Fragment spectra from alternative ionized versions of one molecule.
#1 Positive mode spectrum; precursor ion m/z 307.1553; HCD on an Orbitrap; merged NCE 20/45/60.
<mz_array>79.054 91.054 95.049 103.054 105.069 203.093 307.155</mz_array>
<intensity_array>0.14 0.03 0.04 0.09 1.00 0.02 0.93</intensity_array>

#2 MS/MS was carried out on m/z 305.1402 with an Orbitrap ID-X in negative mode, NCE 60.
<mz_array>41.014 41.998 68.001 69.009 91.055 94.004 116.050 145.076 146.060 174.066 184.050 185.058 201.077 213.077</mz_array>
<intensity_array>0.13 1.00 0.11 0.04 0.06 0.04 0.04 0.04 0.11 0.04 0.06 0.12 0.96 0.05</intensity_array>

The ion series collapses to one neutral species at 306.1480 from 307.1553 as [M+H]+, 306.1475 from 305.1402 as [M-H]-.
What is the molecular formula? C18H18N4O. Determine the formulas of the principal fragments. from the [M-H]- precursor, 201.077 C10H9N4O-, 185.058 C10H7N3O-, 184.050 C10H6N3O-, 91.055 C7H7-, 41.998 CNO-. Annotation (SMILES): C(CNc1nc(=O)c(Cc2ccccc2)n[nH]1)c1ccccc1.
